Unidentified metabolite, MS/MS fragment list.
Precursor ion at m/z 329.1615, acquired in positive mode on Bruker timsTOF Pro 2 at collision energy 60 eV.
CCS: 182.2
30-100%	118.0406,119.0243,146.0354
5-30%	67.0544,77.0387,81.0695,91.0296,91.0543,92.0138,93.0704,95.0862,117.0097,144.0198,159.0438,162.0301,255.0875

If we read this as [M+H]+, the neutral should be 329.1615 - 1.0073 = 328.1542 Da.
43 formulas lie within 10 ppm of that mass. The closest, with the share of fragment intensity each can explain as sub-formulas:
C10H20N10OS 0.0 ppm, 94%
C17H20N4O3 +2.1 ppm, 100%
C15H25N2O4P -3.0 ppm, 98%
Coverage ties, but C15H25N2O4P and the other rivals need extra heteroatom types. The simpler C17H20N4O3 is right (+2.1 ppm; RDBE 10).
Fragment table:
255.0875 C13H11N4O2+, loss of C4H10O
162.0301 C7H4N3O2+, loss of C10H17NO
146.0354 C7H4N3O+, loss of C10H17NO2
144.0198 C7H2N3O+, loss of C10H19NO2
118.0406 C6H4N3+, loss of C11H17NO3
95.0862 C7H11+, loss of C10H10N4O3
93.0704 C7H9+, loss of C10H12N4O3
91.0543 C7H7+, loss of C10H14N4O3
67.0544 C5H7+, loss of C12H14N4O3
Annotation: CCOC(=O)c1cnn2c(C(=O)N3CCC4(CCC4)C3)ccnc12, C17H20N4O3
